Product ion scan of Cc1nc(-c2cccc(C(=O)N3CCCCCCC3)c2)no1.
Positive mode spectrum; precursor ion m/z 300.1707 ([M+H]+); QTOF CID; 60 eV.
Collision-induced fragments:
Faint: [75.0243,88.0316,118.0297,131.0609,132.0451,146.0238]
Moderate: [77.0394,92.0507,104.0501,119.0612,144.0326,145.0400,159.0557,187.0506]
Intense: [90.0347,117.0453]
